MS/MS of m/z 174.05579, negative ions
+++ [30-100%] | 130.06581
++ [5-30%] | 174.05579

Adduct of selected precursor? [M-H]-
Give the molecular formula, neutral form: C10H9NO2
For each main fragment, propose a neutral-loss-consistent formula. 130.06581 C9H8N-
Tentative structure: c1(C)ccc2[nH]c(C(=O)O)cc2c1
Assigned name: 5-Methyl-1H-indole-2-carboxylic acid
Instrument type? Orbitrap ID-X
Collision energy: NCE 20
